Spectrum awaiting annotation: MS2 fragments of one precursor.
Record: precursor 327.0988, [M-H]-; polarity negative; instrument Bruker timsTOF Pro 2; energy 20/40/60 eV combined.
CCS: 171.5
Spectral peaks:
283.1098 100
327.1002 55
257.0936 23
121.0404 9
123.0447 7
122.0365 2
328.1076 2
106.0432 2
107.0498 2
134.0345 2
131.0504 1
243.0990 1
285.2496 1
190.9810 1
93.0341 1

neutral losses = CO2 (carbon dioxide) to 283.1098
formula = C17H16N2O5
smiles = O=C(NCCc1ccc2c(c1)OCCO2)c1ccc(C(=O)O)nc1
